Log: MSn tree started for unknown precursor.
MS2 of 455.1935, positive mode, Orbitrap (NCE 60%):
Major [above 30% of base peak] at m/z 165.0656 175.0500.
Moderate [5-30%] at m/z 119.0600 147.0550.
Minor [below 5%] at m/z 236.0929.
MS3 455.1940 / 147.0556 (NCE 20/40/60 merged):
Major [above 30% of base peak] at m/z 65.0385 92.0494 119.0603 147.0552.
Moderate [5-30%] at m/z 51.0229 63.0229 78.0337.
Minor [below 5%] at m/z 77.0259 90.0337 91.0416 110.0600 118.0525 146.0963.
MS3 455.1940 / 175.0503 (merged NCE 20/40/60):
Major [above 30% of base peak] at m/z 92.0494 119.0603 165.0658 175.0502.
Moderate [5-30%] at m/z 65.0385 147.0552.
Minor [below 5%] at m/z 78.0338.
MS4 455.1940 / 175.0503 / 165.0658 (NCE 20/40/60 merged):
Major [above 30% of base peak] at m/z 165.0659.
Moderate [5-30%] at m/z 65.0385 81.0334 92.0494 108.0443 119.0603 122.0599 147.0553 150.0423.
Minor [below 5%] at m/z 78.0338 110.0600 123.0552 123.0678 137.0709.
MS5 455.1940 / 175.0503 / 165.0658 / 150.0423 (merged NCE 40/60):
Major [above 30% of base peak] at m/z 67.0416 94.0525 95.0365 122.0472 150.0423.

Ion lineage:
C24H23N8O2+, minus C16H16N6O gives C8H7N2O+
C24H23N8O2+, minus C15H16N6 gives C9H7N2O2+
In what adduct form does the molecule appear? [M+H]+. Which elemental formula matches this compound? C24H22N8O2. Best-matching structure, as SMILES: Cn1c(=O)[nH]c2ccc(C(=O)NCCC3CN(c4ncnc5[nH]ncc45)c4ccccc43)cc21.
